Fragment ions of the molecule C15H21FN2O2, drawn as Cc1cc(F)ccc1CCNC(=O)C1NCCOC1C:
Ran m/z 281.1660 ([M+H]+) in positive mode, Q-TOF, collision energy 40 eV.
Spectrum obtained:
100.0763: 100
82.0658: 14
137.0767: 13
72.0818: 6
117.0707: 3
80.0503: 3
115.0551: 3
